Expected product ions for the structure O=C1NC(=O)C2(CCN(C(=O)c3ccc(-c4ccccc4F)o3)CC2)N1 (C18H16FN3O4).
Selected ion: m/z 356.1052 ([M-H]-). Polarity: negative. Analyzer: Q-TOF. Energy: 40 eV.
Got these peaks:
big peaks, above 30% of base peak: m/z 356.1052,257.0726
mid-size peaks, 5-30%: m/z 161.0406,313.1005,204.0463
small peaks, below 5%: m/z 151.0491,96.0457
CCS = 203.7
